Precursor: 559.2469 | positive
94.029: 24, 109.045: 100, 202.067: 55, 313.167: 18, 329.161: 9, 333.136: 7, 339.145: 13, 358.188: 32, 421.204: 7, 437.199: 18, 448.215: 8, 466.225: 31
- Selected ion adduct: [M+H]+
- Formulas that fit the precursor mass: C30H31FN6O4 (+1.0 ppm), C17H33ClF6N10O2 (+2.8 ppm), C22H41ClF5N2O4P (-2.9 ppm), C22H36ClFN10O2S (-3.5 ppm); 231 CHNOPSFCl formulas within 5 ppm
- Molecular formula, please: C30H31FN6O4
- Key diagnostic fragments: 109.045 = fluorobenzyl
- Functional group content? amide, methoxy, benzene ring, pyrazole, aryl fluoride
- Please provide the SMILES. COc1c(C)cc(NC(=O)c2nn(Cc3ccc(F)cc3)c3c2CN(C(=O)c2ccc[nH]2)CC3(C)C(N)=O)cc1C
- Instrument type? Orbitrap ID-X
- Energy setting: 30% (normalized)
